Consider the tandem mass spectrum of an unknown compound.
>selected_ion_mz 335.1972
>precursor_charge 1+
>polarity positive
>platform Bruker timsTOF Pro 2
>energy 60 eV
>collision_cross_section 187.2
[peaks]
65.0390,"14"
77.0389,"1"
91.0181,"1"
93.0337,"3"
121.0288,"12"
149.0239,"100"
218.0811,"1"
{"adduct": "[M+H]+", "formula": "C18H26N2O4", "smiles": "CC(C)(C)C(O)CN1CCN(C(=O)c2cccc3c2OCO3)CC1"}
